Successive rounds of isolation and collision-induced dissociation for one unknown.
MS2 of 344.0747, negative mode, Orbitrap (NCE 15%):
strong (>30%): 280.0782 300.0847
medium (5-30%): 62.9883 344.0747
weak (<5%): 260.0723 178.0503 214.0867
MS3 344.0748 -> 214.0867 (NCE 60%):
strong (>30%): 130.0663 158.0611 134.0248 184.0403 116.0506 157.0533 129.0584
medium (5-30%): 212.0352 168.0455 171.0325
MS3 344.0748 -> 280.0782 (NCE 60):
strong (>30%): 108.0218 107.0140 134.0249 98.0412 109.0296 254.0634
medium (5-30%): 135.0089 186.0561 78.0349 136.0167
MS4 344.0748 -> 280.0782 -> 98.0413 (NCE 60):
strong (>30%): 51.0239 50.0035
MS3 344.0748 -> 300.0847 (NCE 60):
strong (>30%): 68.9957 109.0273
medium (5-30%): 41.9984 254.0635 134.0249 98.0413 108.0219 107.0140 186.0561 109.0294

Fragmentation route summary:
C15H13F3NO5- -(C2HF3O3)-> C13H12NO2-
C15H13F3NO5- -(CHFO2)-> C14H12F2NO3-
C15H13F3NO5- -(CO2)-> C14H13F3NO3-
Question: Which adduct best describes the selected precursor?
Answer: [M-H]-
Question: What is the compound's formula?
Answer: C15H14F3NO5
Question: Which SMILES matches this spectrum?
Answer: C1(C(=O)O)(C(F)(F)F)CCN(C(=O)c2ccc3c(c2)OCCO3)C1
